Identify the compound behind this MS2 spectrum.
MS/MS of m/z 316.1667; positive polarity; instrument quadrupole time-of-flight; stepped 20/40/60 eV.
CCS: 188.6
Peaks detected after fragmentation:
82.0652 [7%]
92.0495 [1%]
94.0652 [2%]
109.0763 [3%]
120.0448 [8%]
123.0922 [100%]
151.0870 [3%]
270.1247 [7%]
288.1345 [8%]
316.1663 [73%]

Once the [M+H]+ adduct is accounted for, M = 316.1667 - 1.0073 = 315.1594 Da.
Formula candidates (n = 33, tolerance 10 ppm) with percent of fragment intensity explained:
C10H21N9OS +1.4 ppm, 94%
C17H21N3O3 +3.6 ppm, 100%
C12H22ClN7O +6.3 ppm, 100%
C11H22N7O2P +6.9 ppm, 100%
Tied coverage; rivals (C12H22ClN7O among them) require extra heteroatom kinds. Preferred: C17H21N3O3, +3.6 ppm, RDBE 9.
Working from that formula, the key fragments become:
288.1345 C15H18N3O3+, loss of ethylene (C2H4)
270.1247 C15H16N3O2+, loss of ethanol (C2H6O)
123.0922 C7H11N2+, loss of C10H11NO3
120.0448 C7H6NO+, loss of C10H16N2O2
Fragmentation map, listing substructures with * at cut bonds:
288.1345 *OC(=O)c1ccc(NC(=O)Cc2c(C)nn(C)c2C)cc1
270.1247 *C(=O)c1ccc(NC(=O)Cc2c(C)nn(C)c2C)cc1
123.0922 *Cc1c(C)nn(C)c1C
Best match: ethyl 4-[2-(1,3,5-trimethyl-1H-pyrazol-4-yl)acetamido]benzoate (C17H21N3O3), SMILES CCOC(=O)c1ccc(NC(=O)Cc2c(C)nn(C)c2C)cc1
